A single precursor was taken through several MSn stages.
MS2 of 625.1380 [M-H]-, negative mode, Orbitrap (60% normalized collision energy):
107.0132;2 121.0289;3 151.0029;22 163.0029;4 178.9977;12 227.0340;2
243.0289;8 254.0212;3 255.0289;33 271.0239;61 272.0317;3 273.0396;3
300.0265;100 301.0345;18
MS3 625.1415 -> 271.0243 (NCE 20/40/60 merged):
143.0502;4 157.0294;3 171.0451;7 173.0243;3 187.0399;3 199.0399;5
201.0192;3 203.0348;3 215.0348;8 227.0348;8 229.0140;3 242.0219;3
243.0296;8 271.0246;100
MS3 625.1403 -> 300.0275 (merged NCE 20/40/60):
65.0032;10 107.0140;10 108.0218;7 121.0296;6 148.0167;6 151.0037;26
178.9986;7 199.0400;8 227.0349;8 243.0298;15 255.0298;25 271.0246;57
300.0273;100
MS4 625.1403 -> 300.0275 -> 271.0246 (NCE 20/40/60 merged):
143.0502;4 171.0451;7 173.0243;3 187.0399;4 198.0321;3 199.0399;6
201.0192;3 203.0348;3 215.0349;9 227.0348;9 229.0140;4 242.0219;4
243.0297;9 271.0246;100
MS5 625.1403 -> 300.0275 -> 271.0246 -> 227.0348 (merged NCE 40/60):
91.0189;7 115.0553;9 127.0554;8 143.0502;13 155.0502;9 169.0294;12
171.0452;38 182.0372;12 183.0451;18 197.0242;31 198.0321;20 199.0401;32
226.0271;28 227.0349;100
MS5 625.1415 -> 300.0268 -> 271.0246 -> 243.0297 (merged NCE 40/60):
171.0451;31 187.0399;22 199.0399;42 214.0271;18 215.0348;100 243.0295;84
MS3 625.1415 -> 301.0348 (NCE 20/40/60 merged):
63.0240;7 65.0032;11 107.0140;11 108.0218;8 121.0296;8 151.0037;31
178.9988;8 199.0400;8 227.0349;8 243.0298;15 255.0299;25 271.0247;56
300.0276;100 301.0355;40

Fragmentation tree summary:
C27H29O17- -(C13H22O11)-> C14H7O6-
C27H29O17- -(C12H21O10)-> C15H8O7- -(CHO)-> C14H7O6- -(CO2)-> C13H7O4-
C27H29O17- -(C12H21O10)-> C15H8O7- -(CHO)-> C14H7O6- -(CO)-> C13H7O5-
C27H29O17- -(C12H20O10)-> C15H9O7-
Question: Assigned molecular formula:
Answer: C27H30O17
Question: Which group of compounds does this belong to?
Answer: Phenylpropanoids and polyketides > Flavonoids
Question: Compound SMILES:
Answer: O=c1c(OC2OC(COC3OC(CO)C(O)C(O)C3O)C(O)C(O)C2O)c(-c2ccc(O)c(O)c2)oc2cc(O)cc(O)c12
Question: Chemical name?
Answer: Quercetin 3-gentiobioside
